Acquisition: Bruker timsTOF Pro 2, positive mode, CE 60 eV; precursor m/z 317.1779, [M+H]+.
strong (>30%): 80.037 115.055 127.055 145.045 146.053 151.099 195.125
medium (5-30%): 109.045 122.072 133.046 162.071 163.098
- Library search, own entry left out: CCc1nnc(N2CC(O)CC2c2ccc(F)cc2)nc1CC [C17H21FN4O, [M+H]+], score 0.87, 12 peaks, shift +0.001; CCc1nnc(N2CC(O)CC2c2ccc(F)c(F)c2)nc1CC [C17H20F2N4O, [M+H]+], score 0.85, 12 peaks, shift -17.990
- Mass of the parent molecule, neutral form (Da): 316.1699
- Give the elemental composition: C17H21FN4O
- Note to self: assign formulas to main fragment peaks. 195.125 C9H15N4O+; 146.053 C10H7F+; 145.045 C10H6F+; 133.046 C9H6F+; 127.055 C10H7+; 122.072 C6H8N3+; 115.055 C9H7+; 109.045 C7H6F+
- SMILES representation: c1ccc(C2CC(O)CN2c2nnc(CC)c(CC)n2)cc1F
